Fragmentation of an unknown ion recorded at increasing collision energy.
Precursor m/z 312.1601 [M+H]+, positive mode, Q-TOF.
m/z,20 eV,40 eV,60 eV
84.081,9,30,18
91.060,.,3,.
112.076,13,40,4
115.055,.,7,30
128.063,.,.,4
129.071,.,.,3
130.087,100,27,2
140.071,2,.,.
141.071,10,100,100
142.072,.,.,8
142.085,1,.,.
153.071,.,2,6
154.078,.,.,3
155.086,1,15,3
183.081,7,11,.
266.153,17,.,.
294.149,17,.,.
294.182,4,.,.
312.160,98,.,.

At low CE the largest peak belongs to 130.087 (C6H12NO2+); by high CE, 141.071 (C11H9+) is largest.
Q: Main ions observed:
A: 294.149 C19H20NO2+, 266.153 C18H20NO+, 183.081 C13H11O+, 155.086 C12H11+, 141.071 C11H9+, 130.087 C6H12NO2+, 112.076 C6H10NO+, 84.081 C5H10N+
Q: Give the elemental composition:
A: C19H21NO3
Q: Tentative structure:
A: O=C(O)C1CCCN(C(=O)CCc2ccc3ccccc3c2)C1
Q: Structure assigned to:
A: 1-[3-(naphthalen-2-yl)propanoyl]piperidine-3-carboxylic acid
